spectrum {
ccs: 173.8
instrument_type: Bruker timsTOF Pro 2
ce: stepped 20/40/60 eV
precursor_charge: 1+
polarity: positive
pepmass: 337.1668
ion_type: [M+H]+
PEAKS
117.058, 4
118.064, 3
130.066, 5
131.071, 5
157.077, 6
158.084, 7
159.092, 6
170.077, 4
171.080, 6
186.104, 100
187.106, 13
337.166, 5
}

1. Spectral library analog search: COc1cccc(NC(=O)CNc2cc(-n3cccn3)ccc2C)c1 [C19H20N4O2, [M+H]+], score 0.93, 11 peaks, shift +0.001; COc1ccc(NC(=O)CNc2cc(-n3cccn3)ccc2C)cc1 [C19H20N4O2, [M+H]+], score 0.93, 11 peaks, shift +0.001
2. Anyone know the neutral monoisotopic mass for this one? 336.1586
3. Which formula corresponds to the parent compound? C19H20N4O2
4. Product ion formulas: 186.104 C11H12N3+; 159.092 C10H11N2+; 158.084 C10H10N2+
5. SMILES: COc1ccccc1NC(=O)CNc1cc(-n2cccn2)ccc1C
6. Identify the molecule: N-(2-methoxyphenyl)-2-{[2-methyl-5-(1H-pyrazol-1-yl)phenyl]amino}acetamide
